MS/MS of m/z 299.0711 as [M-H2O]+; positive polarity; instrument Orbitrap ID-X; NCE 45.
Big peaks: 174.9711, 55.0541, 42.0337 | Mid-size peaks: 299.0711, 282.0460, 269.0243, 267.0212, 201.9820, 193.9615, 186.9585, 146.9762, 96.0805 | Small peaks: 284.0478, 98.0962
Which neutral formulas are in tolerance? C8H18ClFN5O3P (+0.7 ppm), C18H11F4N (-1.7 ppm), C9H20ClN3O5S (+3.1 ppm), C15H15N3O3S (-3.8 ppm), C9H14F3N3O6 (-4.0 ppm); 29 CHNOPSFCl formulas within 5 ppm. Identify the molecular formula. C15H15N3O3S. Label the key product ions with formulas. 267.0212 C14H7N2O2S+; 201.9820 C9H2N2O2S+; 55.0541 C4H7+. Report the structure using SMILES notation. Cn1c(=O)n(CC2CCCO2)c(=O)c2c3cccnc3sc21.
